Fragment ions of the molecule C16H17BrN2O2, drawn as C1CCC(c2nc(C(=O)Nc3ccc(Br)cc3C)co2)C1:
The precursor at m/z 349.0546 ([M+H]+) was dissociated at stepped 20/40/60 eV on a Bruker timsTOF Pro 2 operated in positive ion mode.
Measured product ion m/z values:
ProductMz | 79.0557 | 81.0710 | 96.0092 | 136.0768 | 164.0714 | 182.0818 | 331.0459 | 349.0554
int | 4.0 | 8.7 | 9.5 | 20.4 | 100.0 | 5.0 | 6.7 | 50.3
